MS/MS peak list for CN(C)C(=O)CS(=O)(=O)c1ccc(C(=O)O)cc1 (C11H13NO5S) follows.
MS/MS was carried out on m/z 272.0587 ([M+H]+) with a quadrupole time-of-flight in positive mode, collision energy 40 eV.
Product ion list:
121.029:999[C7H5O2+] 87.068:150[C4H9NO+] 93.034:135[C6H5O+] 168.996:111[C7H5O3S+] 103.018:65[C7H3O+] 141.001:64[C6H5O2S+] 113.006:57[C5H5OS+] 184.991:33[C7H5O4S+] 85.011:26 75.023:21[C6H3+] 139.040:21
